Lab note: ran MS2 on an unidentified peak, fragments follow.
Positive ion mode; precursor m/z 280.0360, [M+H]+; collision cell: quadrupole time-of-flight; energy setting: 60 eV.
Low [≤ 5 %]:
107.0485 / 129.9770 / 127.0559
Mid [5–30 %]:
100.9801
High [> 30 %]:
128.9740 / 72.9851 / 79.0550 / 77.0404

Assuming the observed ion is [M+H]+, M is 280.0360 - 1.0073 = 279.0287 Da.
How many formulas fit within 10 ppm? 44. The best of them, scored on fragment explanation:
C9H8F3N3O2S -0.7 ppm, 100%
C12H10NO5P -3.4 ppm, 100%
C13H10ClNO4 -4.0 ppm, 99%
C9H11FNO6P -7.4 ppm, 100%
Although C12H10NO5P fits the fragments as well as C13H10ClNO4 does, the formula is C13H10ClNO4 (-4.0 ppm, RDBE 9).
Interpreting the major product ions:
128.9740 C5H2ClO2+, loss of C8H9NO2
107.0485 C7H7O+, loss of C6H4ClNO3
100.9801 C4H2ClO+, loss of C9H9NO3
79.0550 C6H7+, loss of C7H4ClNO4
77.0404 C6H5+, loss of C7H6ClNO4; phenyl
72.9851 C3H2Cl+, loss of C10H9NO4
Compound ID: (2S)-2-[(5-chlorofuran-2-yl)formamido]-2-phenylacetic acid; molecular formula C13H10ClNO4; SMILES O=C(NC(C(=O)O)c1ccccc1)c1ccc(Cl)o1
